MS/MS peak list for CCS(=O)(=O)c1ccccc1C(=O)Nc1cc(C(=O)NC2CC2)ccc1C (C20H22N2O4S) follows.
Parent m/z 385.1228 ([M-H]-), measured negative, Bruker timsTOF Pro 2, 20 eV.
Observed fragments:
**INTENSE (above 30% of base peak)** 189.1038 [C11H13N2O-]; 195.0126 [C9H7O3S-]
**MODERATE (5-30%)** 215.0828 [C12H11N2O2-]
**FAINT (below 5%)** 385.1225 [C20H21N2O4S-]
Collision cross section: 194.8
